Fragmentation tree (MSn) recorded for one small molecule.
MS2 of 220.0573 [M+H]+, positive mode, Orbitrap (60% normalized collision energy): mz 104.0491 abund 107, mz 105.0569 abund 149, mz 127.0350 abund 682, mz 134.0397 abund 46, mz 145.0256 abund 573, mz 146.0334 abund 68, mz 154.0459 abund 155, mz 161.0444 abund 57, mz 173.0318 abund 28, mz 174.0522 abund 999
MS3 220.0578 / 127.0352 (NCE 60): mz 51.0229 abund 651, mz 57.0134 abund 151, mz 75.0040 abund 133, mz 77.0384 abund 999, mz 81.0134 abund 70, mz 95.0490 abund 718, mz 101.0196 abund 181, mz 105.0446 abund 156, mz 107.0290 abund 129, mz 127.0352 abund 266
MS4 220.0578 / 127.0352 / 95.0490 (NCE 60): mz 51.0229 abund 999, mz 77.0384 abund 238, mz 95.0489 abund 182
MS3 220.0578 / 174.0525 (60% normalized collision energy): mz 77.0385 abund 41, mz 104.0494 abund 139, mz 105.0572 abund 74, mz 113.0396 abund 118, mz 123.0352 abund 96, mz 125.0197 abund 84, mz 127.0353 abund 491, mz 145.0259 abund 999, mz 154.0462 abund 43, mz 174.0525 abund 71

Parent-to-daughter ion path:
C9H9F3NO2+, minus C2H4FNO2 gives C7H5F2+
C9H9F3NO2+, minus CH2O2 gives C8H7F3N+
FORMULA	C9H8F3NO2
SMILES	O=C(O)CNc1cccc(C(F)(F)F)c1
